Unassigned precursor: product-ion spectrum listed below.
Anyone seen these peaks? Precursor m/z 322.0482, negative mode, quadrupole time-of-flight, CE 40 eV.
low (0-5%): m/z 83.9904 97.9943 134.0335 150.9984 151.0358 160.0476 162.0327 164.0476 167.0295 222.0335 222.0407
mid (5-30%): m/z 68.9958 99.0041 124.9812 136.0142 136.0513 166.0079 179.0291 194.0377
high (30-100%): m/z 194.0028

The [M-H]- assignment implies a neutral mass of 322.0482 + 1.0073 = 323.0555 Da.
At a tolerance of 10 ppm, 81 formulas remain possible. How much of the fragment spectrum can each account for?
C12H16F2NO3PS -0.6 ppm, 95%
C11H12F3N3O3S +1.0 ppm, 100%
C6H16ClF2N7S2 -3.2 ppm, 94%
C8H14ClN7O3S -3.9 ppm, 95%
C14H11F2N3O2S +4.6 ppm, 95%
Second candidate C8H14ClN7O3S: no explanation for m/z 68.9958. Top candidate C11H12F3N3O3S: CF3-.
Since C11H12F3N3O3S explains more fragment intensity than any rival, it was chosen (+1.0 ppm, RDBE 6).
Candidate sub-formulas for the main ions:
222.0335 C9H8N3O2S-, loss of C2H3F3O
194.0028 C7H4N3O2S-, loss of C4H7F3O
166.0079 C6H4N3OS-, loss of C5H7F3O2
124.9812 C4HN2OS-, loss of C7H10F3NO2
68.9958 CF3-, loss of C10H11N3O3S
Bond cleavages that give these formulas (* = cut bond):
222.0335 *C(=O)N1CCCC1C(=O)Nc1nccs1
124.9812 *C(=O)Nc1nccs1
68.9958 *C(F)(F)F
Top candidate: 2,2,2-trifluoroethyl 2-[(1,3-thiazol-2-yl)carbamoyl]pyrrolidine-1-carboxylate, C11H12F3N3O3S, SMILES O=C(Nc1nccs1)C1CCCN1C(=O)OCC(F)(F)F
